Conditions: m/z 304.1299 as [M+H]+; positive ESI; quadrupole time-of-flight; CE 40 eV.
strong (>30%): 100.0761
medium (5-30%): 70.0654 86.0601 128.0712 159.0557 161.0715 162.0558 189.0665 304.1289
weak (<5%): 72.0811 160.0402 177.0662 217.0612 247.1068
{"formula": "C15H17N3O4", "smiles": "COc1ccc2c(=O)n(CC(=O)N3CCOCC3)cnc2c1"}
